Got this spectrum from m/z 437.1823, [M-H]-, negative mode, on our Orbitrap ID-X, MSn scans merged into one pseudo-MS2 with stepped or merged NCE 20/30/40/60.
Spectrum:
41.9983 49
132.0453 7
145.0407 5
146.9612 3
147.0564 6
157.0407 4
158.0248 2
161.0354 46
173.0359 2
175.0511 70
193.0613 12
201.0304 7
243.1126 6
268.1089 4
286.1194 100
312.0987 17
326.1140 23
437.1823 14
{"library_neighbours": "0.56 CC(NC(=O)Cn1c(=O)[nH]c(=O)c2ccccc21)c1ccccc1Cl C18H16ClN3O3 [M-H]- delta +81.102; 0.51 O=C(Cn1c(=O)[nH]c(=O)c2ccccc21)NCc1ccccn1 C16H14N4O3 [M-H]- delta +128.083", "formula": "C23H26N4O5", "fragments": "326.1140 C17H16N3O4-; 286.1194 C15H16N3O3-; 175.0511 C9H7N2O2-; 161.0354 C8H5N2O2-; 41.9983 CNO-", "diagnostic_ions": "41.9983 = cyanate", "smiles": "O=C(CCn1c(=O)c2ccccc2n(CC(=O)NC2CCCC2)c1=O)NCc1ccco1"}
